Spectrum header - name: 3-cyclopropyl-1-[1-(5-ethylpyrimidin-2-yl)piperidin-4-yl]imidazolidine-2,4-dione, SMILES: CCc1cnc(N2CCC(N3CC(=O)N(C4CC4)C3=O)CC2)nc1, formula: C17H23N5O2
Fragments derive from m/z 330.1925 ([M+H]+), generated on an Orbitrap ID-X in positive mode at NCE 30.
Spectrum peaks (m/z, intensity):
strong (>30%): 161.0960
medium (5-30%): 72.0806 [C4H10N+] 108.0442 [C6H6NO+] 150.0912 [C9H12NO+]
weak (<5%): 110.0961 [C7H12N+] 232.1698
